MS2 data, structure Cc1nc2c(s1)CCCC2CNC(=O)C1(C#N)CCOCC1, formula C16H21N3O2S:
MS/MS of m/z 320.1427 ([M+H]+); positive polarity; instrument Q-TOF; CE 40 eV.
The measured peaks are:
above 30% of base peak: 125.0427	166.0697. 5-30%: 91.0549	97.0110	209.0748	320.1435. below 5%: 152.0536	153.0612	154.0693	164.0541.
CCS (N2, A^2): 179.3
